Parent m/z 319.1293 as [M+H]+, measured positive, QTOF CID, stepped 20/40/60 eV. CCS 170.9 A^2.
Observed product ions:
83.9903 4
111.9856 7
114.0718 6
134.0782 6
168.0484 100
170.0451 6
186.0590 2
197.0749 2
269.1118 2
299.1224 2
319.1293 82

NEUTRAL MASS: 318.1214
PRECURSOR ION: C14H21F2N2O2S+
FRAGMENTS: 134.0782 C6H10F2N+; 114.0718 C6H9FN+; 111.9856 C4H2NOS+; 83.9903 C3H2NS+
FORMULA: C14H20F2N2O2S
RDBE: 5
GROUPS: amide; alcohol; piperidine; thiazole
SMILES: n1c(C(=O)N2CCC(F)(F)C(CO)C2)csc1C(C)(C)C
